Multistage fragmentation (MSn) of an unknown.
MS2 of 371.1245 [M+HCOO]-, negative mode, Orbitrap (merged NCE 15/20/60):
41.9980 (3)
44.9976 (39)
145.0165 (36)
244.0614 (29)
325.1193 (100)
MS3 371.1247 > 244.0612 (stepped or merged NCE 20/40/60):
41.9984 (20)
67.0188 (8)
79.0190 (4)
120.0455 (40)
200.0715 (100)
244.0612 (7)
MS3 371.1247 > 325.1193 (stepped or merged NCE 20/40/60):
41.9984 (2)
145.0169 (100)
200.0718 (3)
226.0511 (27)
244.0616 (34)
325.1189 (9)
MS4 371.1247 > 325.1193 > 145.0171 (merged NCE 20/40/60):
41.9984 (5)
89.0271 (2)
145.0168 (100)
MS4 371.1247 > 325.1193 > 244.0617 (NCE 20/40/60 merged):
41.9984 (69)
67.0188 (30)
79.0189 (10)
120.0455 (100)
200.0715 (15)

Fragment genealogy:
C19H19N2O6- -(CH2O2)-> C18H17N2O4- -(C10H14NO2)-> C8H3NO2-
formula: C18H18N2O4
smiles: c1ccoc1CN1C(=O)c2ccc(C(=O)NCC(C)C)cc2C1=O
